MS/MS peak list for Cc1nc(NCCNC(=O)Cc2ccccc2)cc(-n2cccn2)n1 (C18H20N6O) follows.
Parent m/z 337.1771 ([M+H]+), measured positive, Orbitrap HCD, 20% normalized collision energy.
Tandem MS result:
#m/z (Th), I, assignment
337.177, 100, C18H21N6O+
319.167, 18, C18H19N6+
176.093, 8, C8H10N5+
162.091, 5, C10H12NO+
202.109, 3, C10H12N5+
219.136, 3, C10H15N6+
